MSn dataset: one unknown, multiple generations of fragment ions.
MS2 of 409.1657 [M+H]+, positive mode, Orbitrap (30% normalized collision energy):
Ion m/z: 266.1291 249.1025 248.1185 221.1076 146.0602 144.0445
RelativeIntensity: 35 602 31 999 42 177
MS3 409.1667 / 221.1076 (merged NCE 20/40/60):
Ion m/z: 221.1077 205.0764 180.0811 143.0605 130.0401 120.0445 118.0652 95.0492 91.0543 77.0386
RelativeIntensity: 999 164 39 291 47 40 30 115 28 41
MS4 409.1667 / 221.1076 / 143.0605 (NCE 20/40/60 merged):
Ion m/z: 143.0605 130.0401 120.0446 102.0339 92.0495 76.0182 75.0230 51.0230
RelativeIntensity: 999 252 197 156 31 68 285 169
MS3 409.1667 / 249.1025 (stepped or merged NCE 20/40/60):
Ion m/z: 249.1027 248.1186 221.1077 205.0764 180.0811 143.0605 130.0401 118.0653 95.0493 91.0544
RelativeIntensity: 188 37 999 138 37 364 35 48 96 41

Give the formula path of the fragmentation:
C25H21N4O2+, minus C10H8N2O2 gives C15H13N2+, minus C6H6 gives C9H7N2+
C25H21N4O2+, minus C9H8N2O gives C16H13N2O+
Molecular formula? C25H20N4O2
Structural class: Organic acids and derivatives > Carboxylic acids and derivatives > Amino acids, peptides, and analogues
Assigned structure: CN1C(=O)C(NC(=O)c2cc3ccccc3[nH]2)N=C(c2ccccc2)c2ccccc21
Name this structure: Devazepide
